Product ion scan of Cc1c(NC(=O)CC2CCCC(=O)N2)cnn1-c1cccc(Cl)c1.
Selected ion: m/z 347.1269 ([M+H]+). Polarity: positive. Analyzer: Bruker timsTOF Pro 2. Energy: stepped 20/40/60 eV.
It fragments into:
mz,intensity,formula
347.127,100,C17H20ClN4O2+
98.060,99,C5H8NO+
250.075,62,C12H13ClN3O+
208.064,58,C10H11ClN3+
171.092,43,
191.038,26,C10H8ClN2+
156.069,21,C10H8N2+
152.027,21,
164.027,14,
70.065,10,C4H8N+
232.064,9,C12H11ClN3+
111.000,8,C6H4Cl+
130.066,7,
